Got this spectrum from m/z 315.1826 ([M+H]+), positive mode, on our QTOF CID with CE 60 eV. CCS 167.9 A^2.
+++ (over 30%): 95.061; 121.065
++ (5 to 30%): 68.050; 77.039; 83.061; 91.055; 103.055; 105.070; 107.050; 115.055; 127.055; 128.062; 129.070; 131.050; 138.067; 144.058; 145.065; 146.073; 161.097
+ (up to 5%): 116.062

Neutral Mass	314.1743
Fragments	161.097 C11H13O+, 138.067 C6H8N3O+, 131.050 C9H7O+, 128.062 C10H8+, 121.065 C8H9O+, 95.061 C5H7N2+, 91.055 C7H7+, 83.061 C4H7N2+
Diagnostic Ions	91.055 = benzyl/tropylium; 77.039 = phenyl
Formula	C17H22N4O2
Groups	methoxy, urea, benzene ring, pyrrolidine, pyrazole
Smiles	COc1ccc(C2CCN(C(=O)NCc3c[nH]nc3C)C2)cc1
